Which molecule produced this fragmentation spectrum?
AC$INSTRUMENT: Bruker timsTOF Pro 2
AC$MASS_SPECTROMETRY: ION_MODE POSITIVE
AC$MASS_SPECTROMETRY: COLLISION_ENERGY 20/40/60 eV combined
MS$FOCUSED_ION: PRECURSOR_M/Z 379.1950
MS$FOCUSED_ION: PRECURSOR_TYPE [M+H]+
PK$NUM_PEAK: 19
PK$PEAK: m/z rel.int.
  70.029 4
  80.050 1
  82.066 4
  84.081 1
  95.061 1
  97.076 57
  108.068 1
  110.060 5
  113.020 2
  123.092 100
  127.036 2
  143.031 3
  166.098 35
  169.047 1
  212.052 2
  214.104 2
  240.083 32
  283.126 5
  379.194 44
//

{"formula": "C19H24F2N4O2", "smiles": "Cc1nn(C)cc1C(C)NC(=O)N1CCC(Oc2ccc(F)cc2F)CC1"}
